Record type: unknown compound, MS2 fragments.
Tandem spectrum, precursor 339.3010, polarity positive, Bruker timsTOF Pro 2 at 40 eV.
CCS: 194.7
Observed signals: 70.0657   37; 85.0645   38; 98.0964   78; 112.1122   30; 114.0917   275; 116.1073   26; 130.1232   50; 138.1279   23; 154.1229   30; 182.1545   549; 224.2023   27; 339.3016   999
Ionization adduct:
[M+H]+
Which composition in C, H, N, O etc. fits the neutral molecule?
C20H38N2O2
Resolved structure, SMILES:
CC1CN(CC2CCCO2)CCC1NCC1CCOC1C(C)(C)C
